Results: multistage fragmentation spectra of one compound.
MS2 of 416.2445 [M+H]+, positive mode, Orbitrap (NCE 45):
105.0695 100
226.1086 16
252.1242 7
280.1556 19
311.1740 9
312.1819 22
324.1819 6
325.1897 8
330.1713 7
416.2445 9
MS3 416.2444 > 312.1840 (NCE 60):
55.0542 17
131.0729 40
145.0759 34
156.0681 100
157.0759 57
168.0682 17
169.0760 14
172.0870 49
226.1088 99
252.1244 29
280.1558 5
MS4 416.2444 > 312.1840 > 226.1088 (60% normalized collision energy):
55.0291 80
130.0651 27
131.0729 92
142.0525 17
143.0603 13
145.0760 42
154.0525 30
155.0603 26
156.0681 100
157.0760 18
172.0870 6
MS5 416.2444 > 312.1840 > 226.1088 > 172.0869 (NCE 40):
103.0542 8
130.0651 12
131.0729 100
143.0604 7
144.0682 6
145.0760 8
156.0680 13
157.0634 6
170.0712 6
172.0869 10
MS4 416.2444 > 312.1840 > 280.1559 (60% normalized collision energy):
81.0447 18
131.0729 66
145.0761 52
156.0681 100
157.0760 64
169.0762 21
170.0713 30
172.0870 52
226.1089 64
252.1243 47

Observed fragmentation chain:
C25H30N5O+ -(C8H8)-> C17H22N5O+ -(C5H10O)-> C12H12N5+ -(C2H2N2)-> C10H10N3+
C25H30N5O+ -(C8H8)-> C17H22N5O+ -(CH4O)-> C16H18N5+
- Top-ranked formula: C25H29N5O
- SMILES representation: n1nc(-c2cn(C)c3ccccc23)n(CCc2ccccc2)c1N1CCC(COC)C1
